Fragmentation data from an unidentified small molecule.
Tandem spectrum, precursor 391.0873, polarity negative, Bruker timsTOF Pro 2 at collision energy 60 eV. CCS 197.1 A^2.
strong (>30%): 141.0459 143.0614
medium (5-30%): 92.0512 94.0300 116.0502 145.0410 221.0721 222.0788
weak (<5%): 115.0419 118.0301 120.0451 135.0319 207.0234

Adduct [M-H]- -> M = 391.0873 + 1.0073 = 392.0946 Da
Accurate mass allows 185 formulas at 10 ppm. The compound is C20H16N4O3S (+0.7 ppm, 15 rings plus double bonds).
MS2 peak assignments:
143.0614 C9H7N2-, loss of C11H8N2O3S
141.0459 C9H5N2-, loss of C11H10N2O3S
94.0300 C5H4NO-, loss of C15H11N3O2S
92.0512 C6H6N-, loss of C14H9N3O3S
Substructures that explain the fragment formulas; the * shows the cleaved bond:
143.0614 *c1cnn(-c2ccccc2)c1
141.0459 *c1cnn(-c2ccccc2)c1
94.0300 *Oc1ccncc1
92.0512 *Nc1ccc(*)cc1
These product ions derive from O=S(=O)(Nc1ccc(Oc2ccncc2)cc1)c1cnn(-c2ccccc2)c1, molecular formula C20H16N4O3S.
